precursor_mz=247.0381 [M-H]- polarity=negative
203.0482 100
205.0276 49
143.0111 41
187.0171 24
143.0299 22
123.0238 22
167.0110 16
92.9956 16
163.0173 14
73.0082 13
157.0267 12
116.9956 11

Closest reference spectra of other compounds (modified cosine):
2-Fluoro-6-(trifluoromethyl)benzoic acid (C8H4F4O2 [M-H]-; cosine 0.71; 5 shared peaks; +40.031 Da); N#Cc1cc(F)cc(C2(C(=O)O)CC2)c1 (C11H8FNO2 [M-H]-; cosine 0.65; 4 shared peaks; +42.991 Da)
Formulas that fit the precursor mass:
C11H8F4O2 (-2.7 ppm), C6H14F2N2O2S2 (-4.4 ppm), C6H11F3N2O3S (+4.5 ppm); 19 CHNOPSFCl formulas within 5 ppm
State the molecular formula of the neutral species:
C11H8F4O2
Assigned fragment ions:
205.0276 C9H5F4O-; 203.0482 C10H7F4-; 187.0171 C9H3F4-; 143.0299 C10H4F-; 143.0111 C7H2F3-
Any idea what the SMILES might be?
O=C(O)C1(c2cc(F)cc(C(F)(F)F)c2)CC1
Instrument:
Orbitrap ID-X, MSn scans merged into one pseudo-MS2
Energy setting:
NCE 15/20/40/60 merged
